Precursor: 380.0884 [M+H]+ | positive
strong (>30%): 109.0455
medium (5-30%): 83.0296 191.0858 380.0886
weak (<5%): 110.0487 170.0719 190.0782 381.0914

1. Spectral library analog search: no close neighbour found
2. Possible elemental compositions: C17H15F2N3O3S (+2.4 ppm), C14H15Cl2N9 (-4.3 ppm), C12H18FN5O4S2 (+7.1 ppm), C11H20ClF2N3O5S (+8.2 ppm); 149 CHNOPSFCl formulas within 10 ppm
3. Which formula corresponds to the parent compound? C17H15F2N3O3S
4. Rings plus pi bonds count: 11
5. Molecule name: 4-fluoro-N-{1-[(2-fluorophenyl)methyl]-1H-pyrazol-5-yl}-3-methoxybenzene-1-sulfonamide
6. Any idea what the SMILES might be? COc1cc(S(=O)(=O)Nc2ccnn2Cc2ccccc2F)ccc1F
7. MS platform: Bruker timsTOF Pro 2
8. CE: stepped 20/40/60 eV
9. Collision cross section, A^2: 182.9
